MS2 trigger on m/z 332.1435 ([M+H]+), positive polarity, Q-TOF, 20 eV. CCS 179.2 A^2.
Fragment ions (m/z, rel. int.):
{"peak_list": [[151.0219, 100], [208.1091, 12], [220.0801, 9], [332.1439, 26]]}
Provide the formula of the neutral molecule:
C17H21N3O2S
Substructure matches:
amide; pyrrolidine; thiophene
Can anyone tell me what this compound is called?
3-(1-{4H,5H,6H-cyclopenta[b]thiophene-2-carbonyl}pyrrolidin-2-yl)-5-(propan-2-yl)-1,2,4-oxadiazole
2D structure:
o1nc(C2CCCN2C(=O)c2cc3c(s2)CCC3)nc1C(C)C
